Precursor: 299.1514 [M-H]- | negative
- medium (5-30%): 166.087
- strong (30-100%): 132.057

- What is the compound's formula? C16H20N4O2
- Elemental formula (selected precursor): C16H19N4O2-
- What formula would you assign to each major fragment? 166.087 C9H12NO2-; 132.057 C7H6N3-
- In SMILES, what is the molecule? O=C(CNC(=O)C1CCCCC1)Nc1nc2ccccc2[nH]1
- Instrument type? Orbitrap ID-X
- CE: NCE 60
